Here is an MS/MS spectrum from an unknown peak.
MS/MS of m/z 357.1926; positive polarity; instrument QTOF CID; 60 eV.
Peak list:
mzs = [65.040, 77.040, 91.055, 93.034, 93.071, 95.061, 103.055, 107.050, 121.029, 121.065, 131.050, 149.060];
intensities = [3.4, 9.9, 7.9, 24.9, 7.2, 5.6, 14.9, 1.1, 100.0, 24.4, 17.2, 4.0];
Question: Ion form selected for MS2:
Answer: [M+H]+
Question: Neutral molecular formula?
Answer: C19H24N4O3
Question: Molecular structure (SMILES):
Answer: CCOc1ccccc1C(=O)N1CCCC1C(=O)NCc1ccnn1C
Question: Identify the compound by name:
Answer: 1-(2-ethoxybenzoyl)-N-[(1-methyl-1H-pyrazol-5-yl)methyl]pyrrolidine-2-carboxamide
